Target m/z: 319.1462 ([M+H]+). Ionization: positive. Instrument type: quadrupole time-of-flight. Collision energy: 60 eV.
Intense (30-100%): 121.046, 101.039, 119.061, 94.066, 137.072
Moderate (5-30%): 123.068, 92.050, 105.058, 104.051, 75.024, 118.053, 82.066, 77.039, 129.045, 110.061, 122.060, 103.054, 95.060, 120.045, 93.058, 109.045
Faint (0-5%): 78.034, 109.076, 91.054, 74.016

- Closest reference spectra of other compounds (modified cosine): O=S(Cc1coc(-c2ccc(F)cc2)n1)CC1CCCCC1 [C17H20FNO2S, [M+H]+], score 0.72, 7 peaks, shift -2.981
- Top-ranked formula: C17H19FN2O3
- Which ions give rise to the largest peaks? 121.046 C8H6F+, 119.061 C7H7N2+, 101.039 C8H5+
- Enter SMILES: c1(C(C)(OC)C(=O)NCc2cc(C)[nH]c(=O)c2)ccccc1F
